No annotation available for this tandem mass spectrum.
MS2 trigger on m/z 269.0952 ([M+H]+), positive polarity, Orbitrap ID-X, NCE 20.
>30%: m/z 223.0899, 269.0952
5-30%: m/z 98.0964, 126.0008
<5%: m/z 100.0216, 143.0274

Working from [M+H]+: M = 269.0952 - 1.0073 = 268.0879 Da.
Entry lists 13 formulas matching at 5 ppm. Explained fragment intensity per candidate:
C11H18ClFO4 +0.6 ppm, 64%
C12H16N2O3S -0.9 ppm, 100%
C10H18FO5P +1.2 ppm, 64%
C7H17ClN6OS +2.3 ppm, 15%
m/z 126.0008: C5H4NOS+ (C12H16N2O3S); unassigned (C11H18ClFO4).
Of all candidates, C12H16N2O3S explains the product ions best (-0.9 ppm, RDBE 6).
Proposed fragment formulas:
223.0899 C11H15N2OS+, loss of formic acid (or H2O + CO) (CH2O2)
126.0008 C5H4NOS+, loss of C7H13NO2
98.0964 C6H12N+, loss of C6H5NO3S
Cleavage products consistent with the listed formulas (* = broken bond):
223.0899 *C1(NC(=O)c2scnc2C)CCCCC1
126.0008 *C(=O)c1scnc1C
98.0964 *NC1(*)CCCCC1
Our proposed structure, C1CCC(NC(=O)c2scnc2C)(C(=O)O)CC1, matches the formula C12H16N2O3S.
